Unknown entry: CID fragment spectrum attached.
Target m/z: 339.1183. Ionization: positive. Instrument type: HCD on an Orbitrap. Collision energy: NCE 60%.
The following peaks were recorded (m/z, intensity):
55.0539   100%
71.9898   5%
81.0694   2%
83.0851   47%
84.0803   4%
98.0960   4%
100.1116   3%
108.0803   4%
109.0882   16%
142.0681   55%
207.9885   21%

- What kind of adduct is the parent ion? [M+H]+
- Precursor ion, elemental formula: C16H23N2O2S2+
- Which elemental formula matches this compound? C16H22N2O2S2
- Number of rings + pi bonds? 7
- Assigned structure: COC(=O)c1c(NC(=S)N2CCCC(C)C2)sc2c1CCC2
